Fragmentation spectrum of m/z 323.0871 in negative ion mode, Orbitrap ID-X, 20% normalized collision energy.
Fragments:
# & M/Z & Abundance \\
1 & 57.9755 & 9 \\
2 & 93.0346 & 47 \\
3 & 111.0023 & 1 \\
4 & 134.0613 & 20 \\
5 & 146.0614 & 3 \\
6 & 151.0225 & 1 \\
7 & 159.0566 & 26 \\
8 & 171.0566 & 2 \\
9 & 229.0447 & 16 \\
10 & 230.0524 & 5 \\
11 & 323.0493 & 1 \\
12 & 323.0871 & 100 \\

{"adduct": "[M-H]-", "formula": "C18H16N2O2S", "name": "4-methyl-N-[4-(phenoxymethyl)-1,3-thiazol-2-yl]benzamide", "smiles": "Cc1ccc(C(=O)Nc2nc(COc3ccccc3)cs2)cc1"}
